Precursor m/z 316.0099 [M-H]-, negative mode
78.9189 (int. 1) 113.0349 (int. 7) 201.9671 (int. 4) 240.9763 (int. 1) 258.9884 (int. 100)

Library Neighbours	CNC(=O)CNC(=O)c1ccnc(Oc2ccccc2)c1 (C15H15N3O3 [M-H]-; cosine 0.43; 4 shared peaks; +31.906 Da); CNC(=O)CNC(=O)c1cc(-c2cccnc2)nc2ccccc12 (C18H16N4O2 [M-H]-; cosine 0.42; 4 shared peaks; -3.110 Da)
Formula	C11H13BrFN3O2
Fragments	258.9884 C9H9BrFN2O-; 201.9671 C7H6BrFN-; 113.0349 C4H5N2O2-
Smiles	CNC(=O)NCC(=O)Nc1cc(Br)c(F)cc1C
Instrument	Bruker timsTOF Pro 2
Collision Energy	20 eV
Ccs	245.8
